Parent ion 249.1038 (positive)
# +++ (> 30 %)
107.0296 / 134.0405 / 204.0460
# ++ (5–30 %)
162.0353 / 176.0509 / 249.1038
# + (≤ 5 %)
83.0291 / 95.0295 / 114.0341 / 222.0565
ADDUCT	[M+H]+
NEUTRAL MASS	248.0961
FORMULA	C13H13FN2O2
PRECURSOR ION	C13H14FN2O2+
FRAGMENTS	204.0460 C11H7FNO2+, 176.0509 C10H7FNO+, 162.0353 C9H5FNO+, 134.0405 C8H5FN+
SMILES	Cc1oc(-c2ccccc2F)nc1C(=O)N(C)C
INSTRUMENT	Bruker timsTOF Pro 2
COLLISION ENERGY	20/40/60 eV combined
CCS	152.3
